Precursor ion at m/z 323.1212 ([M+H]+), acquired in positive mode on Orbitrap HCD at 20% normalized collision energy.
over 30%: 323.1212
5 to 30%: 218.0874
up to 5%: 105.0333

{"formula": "C19H18N2OS", "smiles": "Cc1nc(SCC(=O)c2ccccc2)c(C#N)c2c1CCCC2"}
